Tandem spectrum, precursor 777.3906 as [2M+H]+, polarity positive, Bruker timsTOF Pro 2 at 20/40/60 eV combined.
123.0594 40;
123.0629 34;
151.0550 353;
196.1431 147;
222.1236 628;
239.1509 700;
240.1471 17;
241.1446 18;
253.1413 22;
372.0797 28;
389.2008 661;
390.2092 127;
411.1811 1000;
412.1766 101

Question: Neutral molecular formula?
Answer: C20H25FN4O3
Question: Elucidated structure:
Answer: CC(C)c1nc(C2CCN(C(=O)NC3CCOc4ccc(F)cc43)CC2)no1
